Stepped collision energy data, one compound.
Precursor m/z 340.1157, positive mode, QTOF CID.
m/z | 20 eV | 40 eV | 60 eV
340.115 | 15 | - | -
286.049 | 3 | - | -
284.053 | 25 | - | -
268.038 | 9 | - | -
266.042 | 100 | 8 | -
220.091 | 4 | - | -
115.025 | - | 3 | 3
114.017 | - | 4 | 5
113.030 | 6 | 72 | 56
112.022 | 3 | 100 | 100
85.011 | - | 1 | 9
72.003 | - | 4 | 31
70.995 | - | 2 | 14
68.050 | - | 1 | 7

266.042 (C11H12N3OS2+) dominates at low energy and 112.022 (C5H6NS+) at high energy.
adduct: [M+H]+
formula: C15H21N3O2S2
smiles: Cc1csc(CN(C)c2ccc(S(=O)(=O)C(C)(C)C)nc2)n1
